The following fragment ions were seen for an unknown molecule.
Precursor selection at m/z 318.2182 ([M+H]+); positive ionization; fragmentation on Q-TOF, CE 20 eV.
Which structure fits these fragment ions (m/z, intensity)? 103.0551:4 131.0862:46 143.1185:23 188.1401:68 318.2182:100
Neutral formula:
C18H27N3O2
Please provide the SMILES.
O=C(CN1CCN(CCO)CC1)NC1(c2ccccc2)CCC1
Putative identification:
2-[4-(2-hydroxyethyl)piperazin-1-yl]-N-(1-phenylcyclobutyl)acetamide
